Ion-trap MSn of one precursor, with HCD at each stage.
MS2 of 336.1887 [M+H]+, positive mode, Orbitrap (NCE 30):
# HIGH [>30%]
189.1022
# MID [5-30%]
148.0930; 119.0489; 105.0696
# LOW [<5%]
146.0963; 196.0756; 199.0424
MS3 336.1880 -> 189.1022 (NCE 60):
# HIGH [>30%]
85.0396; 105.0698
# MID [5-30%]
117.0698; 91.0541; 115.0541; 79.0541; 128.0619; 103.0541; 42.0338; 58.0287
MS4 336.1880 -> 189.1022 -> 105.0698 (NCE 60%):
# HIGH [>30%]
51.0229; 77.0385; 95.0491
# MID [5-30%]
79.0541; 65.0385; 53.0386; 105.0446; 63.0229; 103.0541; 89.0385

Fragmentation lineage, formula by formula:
C18H24F2N3O+ -(C7H11F2N)-> C11H13N2O+ -(C3H4N2O)-> C8H9+
Q: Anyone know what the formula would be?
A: C18H23F2N3O
Q: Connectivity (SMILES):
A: C(=O)(NCC1Cc2ccccc2CN1)N1CCC2(CC1)CC2(F)F
